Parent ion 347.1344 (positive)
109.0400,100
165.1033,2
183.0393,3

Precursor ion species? [M+H]+. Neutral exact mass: 346.1264. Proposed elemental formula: C17H19FN4OS. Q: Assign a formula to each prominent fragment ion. 109.0400 C5H5N2O+. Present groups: amide, benzene ring, pyrazole, thiazole, aryl fluoride. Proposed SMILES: c1(C(=O)Nc2nc3c(C)c(F)ccc3s2)cnn(C(C)(C)C)c1C. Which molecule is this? 1-tert-butyl-N-(5-fluoro-4-methyl-1,3-benzothiazol-2-yl)-5-methyl-1H-pyrazole-4-carboxamide. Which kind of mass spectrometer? Bruker timsTOF Pro 2. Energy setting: 40 eV. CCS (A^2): 186.0.
